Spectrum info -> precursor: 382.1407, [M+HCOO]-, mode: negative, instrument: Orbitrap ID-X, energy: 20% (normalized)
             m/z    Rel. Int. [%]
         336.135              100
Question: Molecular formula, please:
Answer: C19H19N3O3
Question: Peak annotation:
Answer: 336.135 C19H18N3O3-
Question: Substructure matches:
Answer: amide, lactam, benzene ring
Question: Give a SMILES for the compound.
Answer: O=C1CCN(C(=O)c2ccc(C(=O)Nc3ccccc3)cc2)CCN1
